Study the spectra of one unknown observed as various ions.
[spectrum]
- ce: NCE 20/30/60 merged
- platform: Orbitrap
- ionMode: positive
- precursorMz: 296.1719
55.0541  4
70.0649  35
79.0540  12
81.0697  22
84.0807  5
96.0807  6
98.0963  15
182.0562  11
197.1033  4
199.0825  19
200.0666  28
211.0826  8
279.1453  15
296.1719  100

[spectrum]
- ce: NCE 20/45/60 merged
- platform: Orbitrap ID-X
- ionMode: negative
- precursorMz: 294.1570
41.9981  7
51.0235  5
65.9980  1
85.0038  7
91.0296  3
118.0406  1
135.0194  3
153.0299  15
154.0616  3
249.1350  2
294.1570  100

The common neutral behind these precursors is 295.1646 from 296.1719 as [M+H]+; 295.1643 from 294.1570 as [M-H]-.
FORMULA	C13H21N5O3
FRAGMENTS	from the [M+H]+ precursor, 279.1453 C13H19N4O3+, 199.0825 C7H11N4O3+, 98.0963 C6H12N+, 81.0697 C6H9+, 70.0649 C4H8N+
SMILES	C1(C)CC(CN)CN1C(=O)c1n[nH]c(CCC)c1[N+](=O)[O-]
NAME	1-[5-methyl-1-(4-nitro-5-propyl-1H-pyrazole-3-carbonyl)pyrrolidin-3-yl]methanamine
